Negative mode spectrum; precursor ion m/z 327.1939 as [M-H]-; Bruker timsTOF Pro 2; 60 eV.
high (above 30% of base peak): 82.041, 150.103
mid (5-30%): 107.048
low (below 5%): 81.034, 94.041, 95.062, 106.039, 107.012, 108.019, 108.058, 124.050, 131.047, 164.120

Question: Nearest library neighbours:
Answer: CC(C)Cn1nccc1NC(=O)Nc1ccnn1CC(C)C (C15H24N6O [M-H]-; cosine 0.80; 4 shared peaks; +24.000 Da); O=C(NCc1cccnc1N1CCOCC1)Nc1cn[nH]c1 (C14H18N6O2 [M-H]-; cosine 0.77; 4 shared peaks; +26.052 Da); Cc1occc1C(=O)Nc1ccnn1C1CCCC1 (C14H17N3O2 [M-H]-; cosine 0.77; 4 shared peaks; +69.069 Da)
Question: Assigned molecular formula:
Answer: C17H24N6O
Question: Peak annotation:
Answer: 150.103 C8H12N3-, 124.050 C5H6N3O-, 108.019 C4H2N3O-, 82.041 C3H4N3-
Question: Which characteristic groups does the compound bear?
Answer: amide, pyrrolidine, pyrazole, pyrimidine
Question: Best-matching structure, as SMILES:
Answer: CCCCc1cc(N2CCC(n3ccc(NC(C)=O)n3)C2)ncn1
